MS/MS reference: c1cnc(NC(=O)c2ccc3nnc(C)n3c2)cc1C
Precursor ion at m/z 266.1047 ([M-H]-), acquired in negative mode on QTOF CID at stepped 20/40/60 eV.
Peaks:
Peak m/z	Intensity	Ion
89.028	28	C6H3N-
91.031	414	C5H3N2-
132.058	888	C7H6N3-
133.041	83	C7H5N2O-
223.098	82
266.106	1000	C14H12N5O-
